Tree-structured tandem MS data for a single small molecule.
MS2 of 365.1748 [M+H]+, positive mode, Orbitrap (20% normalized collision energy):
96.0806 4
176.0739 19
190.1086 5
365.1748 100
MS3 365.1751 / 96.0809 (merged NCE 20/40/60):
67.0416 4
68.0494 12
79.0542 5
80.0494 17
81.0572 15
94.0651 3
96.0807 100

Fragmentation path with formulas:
C16H25N6O2S+, minus C10H15N5O2S gives C6H10N+
What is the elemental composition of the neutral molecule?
C16H24N6O2S
Q: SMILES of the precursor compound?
Cc1cc(C)n(-c2ccnc(NC3CCN(S(C)(=O)=O)CC3C)n2)n1
